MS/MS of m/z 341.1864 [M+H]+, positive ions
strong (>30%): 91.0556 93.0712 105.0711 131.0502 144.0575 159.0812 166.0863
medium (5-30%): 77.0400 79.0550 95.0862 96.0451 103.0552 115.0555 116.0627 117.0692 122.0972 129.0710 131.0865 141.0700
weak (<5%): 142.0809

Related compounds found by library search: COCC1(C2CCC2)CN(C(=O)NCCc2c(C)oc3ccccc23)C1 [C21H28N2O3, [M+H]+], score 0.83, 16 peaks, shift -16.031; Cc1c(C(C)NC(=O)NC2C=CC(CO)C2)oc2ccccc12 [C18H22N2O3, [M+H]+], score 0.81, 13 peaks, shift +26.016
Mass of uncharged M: 340.1787
Which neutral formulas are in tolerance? C20H24N2O3 (+1.3 ppm), C14H30Cl2N4O (-1.6 ppm), C10H22F2N8O3 (+2.4 ppm), C13H29FN4OS2 (+7.2 ppm), C13H29N2O6P (+8.2 ppm); 42 CHNOPSFCl formulas within 10 ppm
Q: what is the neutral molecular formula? C20H24N2O3
Which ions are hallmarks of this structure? 77.0400 = phenyl
Substructures: alcohol; urea; benzene ring; pyrrolidine; furan
Compound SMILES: Cc1c(C(C)NC(=O)N2CC3CC4CC3C2C4O)oc2ccccc12
Any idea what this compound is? 2-hydroxy-N-[(1S)-1-(3-methyl-1-benzofuran-2-yl)ethyl]-4-azatricyclo[4.2.1.0,3,7]nonane-4-carboxamide
MS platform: Bruker timsTOF Pro 2
CE: 60 eV
CCS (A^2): 183.1
